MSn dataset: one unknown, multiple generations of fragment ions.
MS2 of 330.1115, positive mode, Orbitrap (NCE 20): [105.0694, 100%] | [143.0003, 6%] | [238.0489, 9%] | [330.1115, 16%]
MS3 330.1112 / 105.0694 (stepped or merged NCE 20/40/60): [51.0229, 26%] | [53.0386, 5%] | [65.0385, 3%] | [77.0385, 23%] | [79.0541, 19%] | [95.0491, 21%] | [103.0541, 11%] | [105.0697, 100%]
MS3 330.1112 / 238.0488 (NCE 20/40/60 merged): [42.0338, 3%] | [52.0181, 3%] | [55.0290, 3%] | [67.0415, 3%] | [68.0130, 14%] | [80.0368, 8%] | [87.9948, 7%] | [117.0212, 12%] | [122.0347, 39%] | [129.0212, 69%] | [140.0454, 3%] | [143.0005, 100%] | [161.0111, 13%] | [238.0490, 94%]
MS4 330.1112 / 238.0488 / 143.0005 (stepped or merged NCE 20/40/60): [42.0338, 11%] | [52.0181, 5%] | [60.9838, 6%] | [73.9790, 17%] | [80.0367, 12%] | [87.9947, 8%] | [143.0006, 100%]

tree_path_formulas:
C16H17ClN5O+, minus C8H8ClN5O gives C8H9+
C16H17ClN5O+, minus C7H8 gives C9H9ClN5O+, minus C4H5N3 gives C5H4ClN2O+
1. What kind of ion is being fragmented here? [M+H]+
2. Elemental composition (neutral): C16H16ClN5O
3. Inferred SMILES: Cc1ccccc1Cn1cc(NC(=O)c2nn(C)cc2Cl)cn1
